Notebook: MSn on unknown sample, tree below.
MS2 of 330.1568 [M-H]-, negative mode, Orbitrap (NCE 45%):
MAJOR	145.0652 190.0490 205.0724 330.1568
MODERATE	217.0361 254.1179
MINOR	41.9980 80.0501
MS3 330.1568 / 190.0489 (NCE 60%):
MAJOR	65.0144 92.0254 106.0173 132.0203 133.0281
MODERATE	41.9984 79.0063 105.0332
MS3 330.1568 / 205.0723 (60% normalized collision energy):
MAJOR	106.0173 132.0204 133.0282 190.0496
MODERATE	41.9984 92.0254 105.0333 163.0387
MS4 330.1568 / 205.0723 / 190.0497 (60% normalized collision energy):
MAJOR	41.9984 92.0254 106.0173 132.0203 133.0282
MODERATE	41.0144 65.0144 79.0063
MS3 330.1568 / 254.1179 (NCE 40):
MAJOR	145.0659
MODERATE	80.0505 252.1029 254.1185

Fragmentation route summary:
C16H20N5O3-, minus C8H14NO gives C8H6N4O2-
C16H20N5O3-, minus C7H11NO gives C9H9N4O2-, minus CH3 gives C8H6N4O2-
Question: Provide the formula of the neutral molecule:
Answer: C16H21N5O3
Question: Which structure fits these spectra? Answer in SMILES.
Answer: C(CC1CCNC1)C(=O)Nc1cnc2c(c1)c(=O)n(C)c(=O)n2C
